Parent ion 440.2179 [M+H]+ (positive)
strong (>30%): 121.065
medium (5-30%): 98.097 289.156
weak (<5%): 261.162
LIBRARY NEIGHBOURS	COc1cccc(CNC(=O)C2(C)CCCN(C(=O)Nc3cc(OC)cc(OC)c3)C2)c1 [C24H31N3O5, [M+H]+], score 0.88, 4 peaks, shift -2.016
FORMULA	C24H29N3O5
FRAGMENTS	121.065 C8H9O+, 98.097 C6H12N+
GROUPS	amide; methoxy; urea; benzene ring; piperidine
SMILES	COc1cccc(CNC(=O)C2(C)CCCN(C(=O)Nc3ccc4c(c3)OCCO4)C2)c1
NAME	N1-(2,3-DIHYDRO-1,4-BENZODIOXIN-6-YL)-N3-[(3-METHOXYPHENYL)METHYL]-3-METHYLPIPERIDINE-1,3-DICARBOXAMIDE
INSTRUMENT	Orbitrap ID-X
COLLISION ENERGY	NCE 30
